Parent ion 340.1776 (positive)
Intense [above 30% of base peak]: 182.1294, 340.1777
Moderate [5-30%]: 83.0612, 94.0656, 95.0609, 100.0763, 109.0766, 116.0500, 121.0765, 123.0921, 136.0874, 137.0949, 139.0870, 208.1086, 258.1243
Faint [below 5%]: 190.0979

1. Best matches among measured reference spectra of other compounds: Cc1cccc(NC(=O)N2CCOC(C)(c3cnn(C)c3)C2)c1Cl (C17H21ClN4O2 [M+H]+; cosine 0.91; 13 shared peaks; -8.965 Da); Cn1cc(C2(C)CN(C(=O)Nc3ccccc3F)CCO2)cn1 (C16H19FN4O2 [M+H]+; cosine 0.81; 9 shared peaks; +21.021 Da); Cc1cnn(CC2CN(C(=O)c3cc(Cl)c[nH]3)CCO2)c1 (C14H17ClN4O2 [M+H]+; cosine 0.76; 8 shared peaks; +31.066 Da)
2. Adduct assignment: [M+H]+
3. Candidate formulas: C15H22FN5O3 (-1.0 ppm), C10H23ClFN9O (+1.5 ppm), C18H21N5O2 (+2.4 ppm), C12H26ClN5O4 (+8.8 ppm), C16H20F3N5 (+9.6 ppm); 33 CHNOPSFCl formulas within 10 ppm
4. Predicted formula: C18H21N5O2
5. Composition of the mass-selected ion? C18H22N5O2+
6. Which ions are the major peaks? 208.1086 C10H14N3O2+; 182.1294 C9H16N3O+; 100.0763 C5H10NO+
7. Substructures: nitrile; urea; benzene ring; morpholine; pyrazole
8. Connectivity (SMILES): c1ccc(C#N)cc1CNC(=O)N1CCOC(C)(c2cnn(C)c2)C1
9. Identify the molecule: N-[(3-cyanophenyl)methyl]-2-methyl-2-(1-methyl-1H-pyrazol-4-yl)morpholine-4-carboxamide
10. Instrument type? Bruker timsTOF Pro 2
11. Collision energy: stepped 20/40/60 eV
12. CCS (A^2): 175.1
